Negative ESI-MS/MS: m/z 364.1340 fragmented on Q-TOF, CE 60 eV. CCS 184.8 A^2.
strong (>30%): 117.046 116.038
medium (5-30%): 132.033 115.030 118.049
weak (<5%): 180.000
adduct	[M-H]-
neutral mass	365.1409
formula	C17H23N3O4S
smiles	CCOC1CC(NS(=O)(=O)c2c[nH]c3ncccc23)C12CCOCC2
name	N-{3-ethoxy-7-oxaspiro[3.5]nonan-1-yl}-1H-pyrrolo[2,3-b]pyridine-3-sulfonamide
